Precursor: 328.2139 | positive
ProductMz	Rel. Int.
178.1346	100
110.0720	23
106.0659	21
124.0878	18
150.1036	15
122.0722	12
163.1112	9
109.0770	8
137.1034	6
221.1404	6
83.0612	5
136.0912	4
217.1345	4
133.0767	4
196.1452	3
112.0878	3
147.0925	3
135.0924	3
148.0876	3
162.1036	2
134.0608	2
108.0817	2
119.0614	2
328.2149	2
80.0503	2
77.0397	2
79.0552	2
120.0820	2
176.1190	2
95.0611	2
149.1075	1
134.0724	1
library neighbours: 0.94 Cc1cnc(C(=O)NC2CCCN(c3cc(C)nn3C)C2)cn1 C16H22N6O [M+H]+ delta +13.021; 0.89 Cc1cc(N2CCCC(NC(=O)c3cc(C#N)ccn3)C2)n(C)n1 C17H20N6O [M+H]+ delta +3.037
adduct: [M+H]+
formula: C18H25N5O
precursor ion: C18H26N5O+
fragments: 178.1346 C10H16N3+; 150.1036 C8H12N3+; 124.0878 C6H10N3+; 110.0720 C5H8N3+; 106.0659 C7H8N+
groups: amide; pyridine; piperidine; pyrazole
smiles: Cc1cc(N2CCCC(NC(=O)c3ccc(C)c(C)n3)C2)n(C)n1
name: N-[1-(1,3-dimethyl-1H-pyrazol-5-yl)piperidin-3-yl]-5,6-dimethylpyridine-2-carboxamide
instrument: Bruker timsTOF Pro 2
collision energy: 40 eV
ccs: 180.5
